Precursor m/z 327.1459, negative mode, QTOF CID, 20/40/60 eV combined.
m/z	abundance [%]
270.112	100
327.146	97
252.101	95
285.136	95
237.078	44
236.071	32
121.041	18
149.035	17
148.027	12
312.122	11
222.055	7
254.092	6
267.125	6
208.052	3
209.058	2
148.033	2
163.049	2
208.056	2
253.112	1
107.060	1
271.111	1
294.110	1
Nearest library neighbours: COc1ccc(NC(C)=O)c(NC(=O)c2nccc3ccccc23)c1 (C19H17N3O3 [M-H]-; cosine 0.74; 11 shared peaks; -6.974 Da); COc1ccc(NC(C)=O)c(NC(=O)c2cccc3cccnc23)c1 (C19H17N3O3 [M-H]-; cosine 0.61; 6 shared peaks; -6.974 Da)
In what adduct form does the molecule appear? [M-H]-
Which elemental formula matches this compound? C17H20N4O3
Structure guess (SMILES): COc1ccc(NC(C)=O)c(NC(=O)c2ccc(N(C)C)nc2)c1
